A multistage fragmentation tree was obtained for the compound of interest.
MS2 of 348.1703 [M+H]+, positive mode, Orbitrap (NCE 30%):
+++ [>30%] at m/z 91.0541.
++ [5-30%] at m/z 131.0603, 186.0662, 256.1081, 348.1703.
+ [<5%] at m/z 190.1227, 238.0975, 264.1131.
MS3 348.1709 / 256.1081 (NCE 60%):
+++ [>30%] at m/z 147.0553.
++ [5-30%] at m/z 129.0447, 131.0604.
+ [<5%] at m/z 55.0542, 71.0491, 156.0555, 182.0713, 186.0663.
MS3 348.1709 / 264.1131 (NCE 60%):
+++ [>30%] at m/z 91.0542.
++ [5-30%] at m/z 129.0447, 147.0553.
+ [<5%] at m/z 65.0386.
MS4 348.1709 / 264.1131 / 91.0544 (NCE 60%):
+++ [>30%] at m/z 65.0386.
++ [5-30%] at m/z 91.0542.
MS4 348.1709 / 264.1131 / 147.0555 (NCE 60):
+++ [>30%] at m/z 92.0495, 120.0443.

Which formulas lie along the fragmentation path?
C21H22N3O2+, minus C7H8 gives C14H14N3O2+
C21H22N3O2+, minus C5H8O gives C16H14N3O+, minus C9H7N3O gives C7H7+
1. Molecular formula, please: C21H21N3O2
2. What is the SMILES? O=C(c1nccc2cccnc12)N(Cc1ccccc1)CC1CCCO1
